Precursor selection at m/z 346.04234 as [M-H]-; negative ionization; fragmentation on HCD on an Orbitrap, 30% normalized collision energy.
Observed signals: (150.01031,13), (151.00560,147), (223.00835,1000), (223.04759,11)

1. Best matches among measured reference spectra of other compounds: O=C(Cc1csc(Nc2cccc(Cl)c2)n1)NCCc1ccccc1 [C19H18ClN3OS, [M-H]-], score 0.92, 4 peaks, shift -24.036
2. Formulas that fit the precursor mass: C16H14ClN3O2S (+0.3 ppm), C14H10FN5O3S (+2.2 ppm), C13H12ClF6NO (-4.5 ppm), C18H15Cl2NO2 (+4.7 ppm); 56 CHNOPSFCl formulas within 5 ppm
3. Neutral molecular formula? C16H14ClN3O2S
4. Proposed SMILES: O=C(Cc1csc(Nc2cccc(Cl)c2)n1)NCc1ccco1
